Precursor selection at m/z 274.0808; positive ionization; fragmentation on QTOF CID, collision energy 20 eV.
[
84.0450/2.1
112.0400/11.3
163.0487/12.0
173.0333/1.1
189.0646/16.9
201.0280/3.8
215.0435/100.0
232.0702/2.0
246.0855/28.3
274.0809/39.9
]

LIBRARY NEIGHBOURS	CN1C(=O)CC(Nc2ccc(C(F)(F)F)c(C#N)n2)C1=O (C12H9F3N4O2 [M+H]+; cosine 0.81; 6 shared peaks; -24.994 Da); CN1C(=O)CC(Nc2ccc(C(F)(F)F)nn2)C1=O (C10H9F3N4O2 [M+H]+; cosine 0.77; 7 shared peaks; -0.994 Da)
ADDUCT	[M+H]+
NEUTRAL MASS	273.0725
FORMULA	C11H10F3N3O2
FRAGMENTS	246.0855 C10H11F3N3O+; 215.0435 C9H6F3N2O+; 189.0646 C10H9N2O2+
RDBE	7
GROUPS	imide; pyridine; trifluoromethyl
SMILES	CN1C(=O)CC(Nc2ccc(C(F)(F)F)cn2)C1=O
